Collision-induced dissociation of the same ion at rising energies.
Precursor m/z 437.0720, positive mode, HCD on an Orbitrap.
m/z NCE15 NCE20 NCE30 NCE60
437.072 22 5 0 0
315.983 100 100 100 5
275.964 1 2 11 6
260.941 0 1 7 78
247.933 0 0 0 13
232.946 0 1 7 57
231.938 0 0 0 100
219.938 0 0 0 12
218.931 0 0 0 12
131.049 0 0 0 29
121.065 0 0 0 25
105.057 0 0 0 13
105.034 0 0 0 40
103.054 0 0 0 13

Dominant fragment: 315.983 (C11H11INO2+) at low energy, 231.938 (C7H5IO+) at high energy.
Q: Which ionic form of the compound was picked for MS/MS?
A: [M+H]+
Q: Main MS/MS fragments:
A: 315.983 C11H11INO2+; 275.964 C9H9IO2+; 260.941 C8H6IO2+; 232.946 C7H6IO+; 231.938 C7H5IO+; 103.054 C8H7+
Q: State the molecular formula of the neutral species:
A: C19H21IN2O2
Q: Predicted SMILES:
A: CCOc1cc(CNCCc2ccccc2)cc(I)c1OCC#N
Q: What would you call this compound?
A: (2-ethoxy-6-iodo-4-{[(2-phenylethyl)amino]methyl}phenoxy)acetonitrile
